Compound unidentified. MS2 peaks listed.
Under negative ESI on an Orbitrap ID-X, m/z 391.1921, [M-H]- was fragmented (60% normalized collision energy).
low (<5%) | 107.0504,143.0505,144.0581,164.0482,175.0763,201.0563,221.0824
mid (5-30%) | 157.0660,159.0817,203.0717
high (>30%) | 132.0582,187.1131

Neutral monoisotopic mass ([M-H]-): 391.1921 + 1.0073 = 392.1994 Da
Formula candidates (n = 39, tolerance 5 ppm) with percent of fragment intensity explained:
C22H29FO5 -1.3 ppm, 100%
C25H28O4 +1.6 ppm, 100%
C23H30F2OS +2.1 ppm, 99%
C20H29ClN4O2 +3.8 ppm, 98%
C19H29N4O3P +4.2 ppm, 98%
Coverage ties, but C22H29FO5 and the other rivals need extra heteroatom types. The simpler C25H28O4 is right (+1.6 ppm; RDBE 12).
Working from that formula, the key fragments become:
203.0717 C12H11O3-, loss of C13H16O
187.1131 C13H15O-, loss of C12H12O3
164.0482 C9H8O3-, loss of C16H19O
159.0817 C11H11O-, loss of C14H16O3
157.0660 C11H9O-, loss of C14H18O3
132.0582 C9H8O-, loss of C16H19O3
Which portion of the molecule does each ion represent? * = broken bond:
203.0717 *Oc1c(C(*)=O)ccc(O)c1CC=C(C)C
187.1131 *CC(*)c1ccc(O)c(CC=C(C)C)c1
164.0482 *c1c(O)ccc2c1OC(*)CC2=O
159.0817 *c1ccc(O)c(CC=C(C)C)c1
These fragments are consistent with Glabrol, C25H28O4 (CC(C)=CCc1cc(C2CC(=O)c3ccc(O)c(CC=C(C)C)c3O2)ccc1O).
NP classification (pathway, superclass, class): Shikimates and Phenylpropanoids > Flavonoids
Which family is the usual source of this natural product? Fabaceae
